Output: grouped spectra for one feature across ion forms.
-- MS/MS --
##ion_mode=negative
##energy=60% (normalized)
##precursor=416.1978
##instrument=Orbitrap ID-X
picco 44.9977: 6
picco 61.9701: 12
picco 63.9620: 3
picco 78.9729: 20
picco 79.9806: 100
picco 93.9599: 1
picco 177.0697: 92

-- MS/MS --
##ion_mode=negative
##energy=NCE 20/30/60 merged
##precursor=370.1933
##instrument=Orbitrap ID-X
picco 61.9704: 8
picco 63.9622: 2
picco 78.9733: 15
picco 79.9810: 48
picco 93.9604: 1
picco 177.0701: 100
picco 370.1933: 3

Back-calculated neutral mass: 371.1996 from 416.1978 as [M+HCOO]-; 371.2006 from 370.1933 as [M-H]-.
1. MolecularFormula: C16H29N5O3S
2. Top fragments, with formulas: from the [M+HCOO]- precursor, 177.0697 C6H13N2O2S-, 79.9806 H2NO2S-, 78.9729 HNO2S-, 63.9620 O2S-, 61.9701 NOS-
3. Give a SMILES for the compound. CCc1nn(C)c(CC)c1CNC(=O)N1CCC(CS(N)(=O)=O)CC1
